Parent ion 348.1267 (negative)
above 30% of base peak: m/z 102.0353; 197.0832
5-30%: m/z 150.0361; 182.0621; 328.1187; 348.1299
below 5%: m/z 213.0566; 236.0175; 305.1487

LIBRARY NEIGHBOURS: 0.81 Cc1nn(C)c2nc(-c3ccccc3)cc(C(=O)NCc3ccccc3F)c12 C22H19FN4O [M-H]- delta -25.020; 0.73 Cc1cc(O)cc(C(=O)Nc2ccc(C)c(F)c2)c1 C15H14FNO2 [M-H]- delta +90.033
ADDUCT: [M-H]-
NEUTRAL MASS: 349.1339
CANDIDATE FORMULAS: C19H16FN5O (+0.3 ppm), C15H21F2NO6 (+0.8 ppm), C12H21FN5O4P (+7.0 ppm), C13H23N3O6S (+9.2 ppm); 63 CHNOPSFCl formulas within 10 ppm
FORMULA: C19H16FN5O
FRAGMENTS: 328.1187 C19H14N5O-, 197.0832 C11H9N4-, 150.0361 C8H5FNO-, 102.0353 C7H4N-
SMILES: Cc1nnc(-c2cccc(C#N)c2)n1CC(=O)NCc1ccccc1F
INSTRUMENT: Bruker timsTOF Pro 2
COLLISION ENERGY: 20 eV
CCS: 201.2
